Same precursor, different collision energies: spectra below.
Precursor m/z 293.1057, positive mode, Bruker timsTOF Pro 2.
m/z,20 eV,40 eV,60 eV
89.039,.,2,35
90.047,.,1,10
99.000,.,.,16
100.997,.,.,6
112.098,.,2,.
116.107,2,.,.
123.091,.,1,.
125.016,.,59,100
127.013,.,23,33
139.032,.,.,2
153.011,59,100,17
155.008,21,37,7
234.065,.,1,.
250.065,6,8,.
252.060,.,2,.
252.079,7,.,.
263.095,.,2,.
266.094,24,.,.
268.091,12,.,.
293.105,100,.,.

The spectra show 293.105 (C15H18ClN2O2+) as the strongest signal at low energy, with 125.016 (C7H6Cl+) taking its place at high energy.
ADDUCT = [M+H-CH3OH]+
FRAGMENTS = 266.094 C14H17ClNO2+; 153.011 C8H6ClO+; 125.016 C7H6Cl+; 90.047 C7H6+; 89.039 C7H5+
FORMULA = C16H21ClN2O3
SMILES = CNC(=O)C1(COC)CCCN1C(=O)c1cc(C)cc(Cl)c1
